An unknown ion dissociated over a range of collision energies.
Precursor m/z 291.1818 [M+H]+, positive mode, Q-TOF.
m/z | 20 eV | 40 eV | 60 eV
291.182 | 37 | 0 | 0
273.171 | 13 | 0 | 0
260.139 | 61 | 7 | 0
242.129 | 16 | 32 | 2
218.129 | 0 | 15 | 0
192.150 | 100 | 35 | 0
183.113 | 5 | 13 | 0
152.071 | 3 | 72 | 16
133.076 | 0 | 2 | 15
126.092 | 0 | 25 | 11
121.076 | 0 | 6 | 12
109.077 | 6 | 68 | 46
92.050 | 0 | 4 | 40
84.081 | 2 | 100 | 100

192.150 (C11H18N3+) dominates at low energy and 84.081 (C5H10N+) at high energy.
fragments: 273.171 C15H21N4O+, 260.139 C14H18N3O2+, 242.129 C14H16N3O+, 218.129 C12H16N3O+, 192.150 C11H18N3+, 183.113 C9H15N2O2+, 152.071 C8H10NO2+, 133.076 C8H9N2+
formula: C15H22N4O2
smiles: CNC(=O)CC(=O)N1CCCC1CNc1cccc(C)n1
